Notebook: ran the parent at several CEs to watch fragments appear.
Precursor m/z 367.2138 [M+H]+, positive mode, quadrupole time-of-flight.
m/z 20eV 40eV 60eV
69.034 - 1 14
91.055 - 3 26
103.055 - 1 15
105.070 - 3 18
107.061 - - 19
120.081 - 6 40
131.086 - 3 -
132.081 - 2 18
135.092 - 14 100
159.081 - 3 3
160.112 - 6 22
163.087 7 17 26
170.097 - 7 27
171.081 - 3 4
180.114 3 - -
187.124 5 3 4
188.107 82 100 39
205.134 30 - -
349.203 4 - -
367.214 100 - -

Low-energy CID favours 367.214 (C21H27N4O2+), whereas high-energy CID favours 135.092 (C8H11N2+).
FRAGMENTS	205.134 C12H17N2O+; 188.107 C12H14NO+; 170.097 C12H12N+; 163.087 C9H11N2O+; 160.112 C11H14N+; 135.092 C8H11N2+; 132.081 C9H10N+; 120.081 C8H10N+
FORMULA	C21H26N4O2
SMILES	O=C(Cc1n[nH]c2c1CCCC2)NC(CN1CCCC1=O)c1ccccc1
